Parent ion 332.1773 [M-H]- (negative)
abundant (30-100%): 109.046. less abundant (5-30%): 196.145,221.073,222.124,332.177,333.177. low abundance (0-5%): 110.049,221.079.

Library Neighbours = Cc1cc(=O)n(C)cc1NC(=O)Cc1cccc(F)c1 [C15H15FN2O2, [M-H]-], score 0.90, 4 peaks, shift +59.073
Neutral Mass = 333.1853
Candidate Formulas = C13H24F5N3O (+1.9 ppm), C18H24FN3O2 (-2.0 ppm), C11H24FN9S (-4.1 ppm), C10H25F2N5O5 (+6.6 ppm), C18H27N3OS (-8.7 ppm); 26 CHNOPSFCl formulas within 10 ppm
Formula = C18H24FN3O2
Smiles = N(CCNC(=O)Cc1cccc(F)c1)C(=O)N1CC2C(C1)C2(C)C
Instrument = Bruker timsTOF Pro 2
Collision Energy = stepped 20/40/60 eV
Ccs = 181.0
